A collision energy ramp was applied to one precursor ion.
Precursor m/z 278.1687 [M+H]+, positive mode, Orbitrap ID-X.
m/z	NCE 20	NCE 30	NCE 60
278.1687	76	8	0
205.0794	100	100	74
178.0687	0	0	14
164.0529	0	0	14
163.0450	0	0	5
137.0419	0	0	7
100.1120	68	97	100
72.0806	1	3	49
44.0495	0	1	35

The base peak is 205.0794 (C11H13N2S+) when the collision energy is low and 100.1120 (C6H14N+) when it is high.
Which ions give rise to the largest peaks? 205.0794 C11H13N2S+, 164.0529 C9H10NS+, 100.1120 C6H14N+, 72.0806 C4H10N+, 44.0495 C2H6N+. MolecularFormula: C15H23N3S. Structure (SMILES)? CCN(CC)CCNc1nc2c(C)ccc(C)c2s1.
